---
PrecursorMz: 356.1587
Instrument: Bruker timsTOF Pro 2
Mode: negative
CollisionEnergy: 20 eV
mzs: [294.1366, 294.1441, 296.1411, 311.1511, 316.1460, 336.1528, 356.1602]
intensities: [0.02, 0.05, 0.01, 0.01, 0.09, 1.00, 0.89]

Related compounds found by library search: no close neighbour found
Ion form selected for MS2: [M-H]-
So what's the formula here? C17H22F3N3O2
Top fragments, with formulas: 336.1528 C17H20F2N3O2-; 316.1460 C17H19FN3O2-
Proposed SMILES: CC(=O)Nc1ccc(C)c(C(=O)NCC2CCN(CC(F)(F)F)C2)c1
